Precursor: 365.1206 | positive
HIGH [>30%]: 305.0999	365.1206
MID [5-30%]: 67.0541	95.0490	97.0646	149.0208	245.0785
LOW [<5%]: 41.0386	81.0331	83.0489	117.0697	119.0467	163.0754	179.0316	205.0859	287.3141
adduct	[M+Na]+
candidate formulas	C16H22O8 (-0.3 ppm), C12H19ClN8O2 (-1.7 ppm), C14H22ClF3N2O2 (-2.4 ppm), C15H17F3N4O2 (+3.0 ppm), C15H20F2N4OS (-3.5 ppm); 35 CHNOPSFCl formulas within 5 ppm
formula	C16H22O8
fragments	305.0999 C14H18NaO6+; 245.0785 C12H14NaO4+; 149.0208 C6H6NaO3+; 95.0490 C6H7O+; 67.0541 C5H7+
class	Tricarboxylic acids and derivatives
groups	ester; lactone; alcohol
smiles	CC(=O)OC(C)C(C=CC(O)C(O)C1CC=CC(=O)O1)OC(C)=O
instrument	Orbitrap ID-X, MSn scans merged into one pseudo-MS2
collision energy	merged NCE 20/30/40/60
